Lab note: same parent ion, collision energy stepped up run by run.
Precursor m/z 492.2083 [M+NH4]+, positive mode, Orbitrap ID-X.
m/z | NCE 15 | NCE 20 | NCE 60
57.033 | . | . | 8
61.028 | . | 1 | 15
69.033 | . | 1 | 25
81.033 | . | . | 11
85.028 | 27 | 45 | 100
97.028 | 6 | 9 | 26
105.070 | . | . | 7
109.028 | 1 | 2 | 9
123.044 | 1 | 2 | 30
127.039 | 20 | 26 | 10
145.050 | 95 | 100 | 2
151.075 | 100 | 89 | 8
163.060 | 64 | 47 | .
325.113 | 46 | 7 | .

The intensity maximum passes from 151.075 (C9H11O2+) at low energy to 85.028 (C4H5O2+) at high energy.
formula: C21H30O12
np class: Shikimates and Phenylpropanoids / Phenylpropanoids (C6-C3) / Cinnamic acids and derivatives
smiles: C=CCc1ccc(OC2OC(CO)C(O)C(O)C2O)c(OC2OC(CO)C(O)C(O)C2O)c1
name: 3,4-Dihydroxyallylbenzene 3,4-di-O-glucoside
